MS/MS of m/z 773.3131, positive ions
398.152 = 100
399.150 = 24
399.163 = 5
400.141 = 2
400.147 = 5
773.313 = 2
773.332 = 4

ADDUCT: [2M+Na]+
FORMULA: C19H25N3O3S
PRECURSOR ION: C38H50N6NaO6S2+
INSTRUMENT: Bruker timsTOF Pro 2
COLLISION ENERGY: 20 eV
CCS: 283.4
